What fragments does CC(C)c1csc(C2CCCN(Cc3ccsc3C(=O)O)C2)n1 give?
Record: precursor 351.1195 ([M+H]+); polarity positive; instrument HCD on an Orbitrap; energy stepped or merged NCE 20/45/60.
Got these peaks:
85.011 = 24.5; 97.011 = 10.2; 125.006 = 4.0; 138.985 = 3.4; 140.053 = 2.8; 141.001 = 100.0; 152.017 = 5.1; 154.069 = 14.8; 182.100 = 11.0; 184.043 = 16.0; 194.100 = 8.5; 208.103 = 4.5; 209.111 = 3.0; 211.127 = 13.0; 273.124 = 2.9; 351.119 = 68.2
